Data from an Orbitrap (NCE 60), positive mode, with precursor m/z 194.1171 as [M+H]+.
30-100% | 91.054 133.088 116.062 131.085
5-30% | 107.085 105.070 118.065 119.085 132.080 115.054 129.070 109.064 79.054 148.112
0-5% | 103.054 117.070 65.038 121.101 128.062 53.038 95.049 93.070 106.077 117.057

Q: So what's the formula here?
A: C11H15NO2
Q: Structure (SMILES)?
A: c1(C)cc(CC(N)C(=O)O)ccc1C
